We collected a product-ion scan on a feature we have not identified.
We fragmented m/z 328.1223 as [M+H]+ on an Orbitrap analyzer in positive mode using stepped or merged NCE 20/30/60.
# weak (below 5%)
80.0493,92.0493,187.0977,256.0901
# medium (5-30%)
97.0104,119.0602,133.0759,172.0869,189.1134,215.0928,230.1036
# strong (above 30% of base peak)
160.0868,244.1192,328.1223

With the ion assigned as [M+H]+, the free molecule has mass 328.1223 - 1.0073 = 327.1150.
With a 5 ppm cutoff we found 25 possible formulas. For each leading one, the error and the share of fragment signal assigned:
C16H17N5OS -1.1 ppm, 100%
C8H19ClFN9S -2.0 ppm, 94%
C13H18FN5O2S -4.6 ppm, 99%
Assigned: C16H17N5OS; ppm error -1.1; rings + double bonds 11.
Diagnostic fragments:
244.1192 C12H14N5O+, loss of C4H4S
230.1036 C11H12N5O+, loss of C5H6S
215.0928 C11H11N4O+, loss of C5H7NS
189.1134 C10H13N4+, loss of C6H5NOS
172.0869 C10H10N3+, loss of C6H8N2OS
160.0868 C9H10N3+, loss of C7H8N2OS
97.0104 C5H5S+, loss of C11H13N5O
Which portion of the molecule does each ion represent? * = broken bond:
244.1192 *CNC(=O)N1CCc2c(cnc3cc(C)nn23)C1
230.1036 *NC(=O)N1CCc2c(cnc3cc(C)nn23)C1
215.0928 *C(=O)N1CCc2c(cnc3cc(C)nn23)C1
189.1134 *N1CCc2c(cnc3cc(C)nn23)C1
Annotation: Cc1cc2ncc3c(n2n1)CCN(C(=O)NCc1cccs1)C3, C16H17N5OS
